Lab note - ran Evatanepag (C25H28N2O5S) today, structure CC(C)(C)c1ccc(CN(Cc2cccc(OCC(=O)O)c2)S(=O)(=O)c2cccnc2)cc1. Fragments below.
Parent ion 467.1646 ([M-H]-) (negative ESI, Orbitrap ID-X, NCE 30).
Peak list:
Major (>30%):
409.1568
Moderate (5-30%):
141.9963	303.1155	467.1622
